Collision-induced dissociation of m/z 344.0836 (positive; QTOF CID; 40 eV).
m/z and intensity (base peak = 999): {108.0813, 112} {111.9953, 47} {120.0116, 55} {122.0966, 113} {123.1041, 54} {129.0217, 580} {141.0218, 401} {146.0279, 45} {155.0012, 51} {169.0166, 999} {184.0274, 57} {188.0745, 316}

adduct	[M+H]+
formula	C14H18ClN3O3S
smiles	O=C(CN1CCS(=O)(=O)CC1C1CC1)Nc1ccc(Cl)cn1
